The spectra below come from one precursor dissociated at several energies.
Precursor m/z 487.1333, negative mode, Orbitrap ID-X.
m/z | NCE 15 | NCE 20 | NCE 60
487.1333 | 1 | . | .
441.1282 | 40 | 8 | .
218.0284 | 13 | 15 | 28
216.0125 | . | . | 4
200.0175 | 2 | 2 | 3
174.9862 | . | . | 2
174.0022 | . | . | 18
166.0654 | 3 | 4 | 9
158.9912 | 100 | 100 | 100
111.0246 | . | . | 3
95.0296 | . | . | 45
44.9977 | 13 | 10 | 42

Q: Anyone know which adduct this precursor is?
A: [M+HCOO]-
Q: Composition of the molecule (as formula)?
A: C23H23FN2O4S
Q: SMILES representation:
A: O=S(=O)(c1ccc(F)cc1)N(CCO)CC(O)Cn1c2ccccc2c2ccccc21
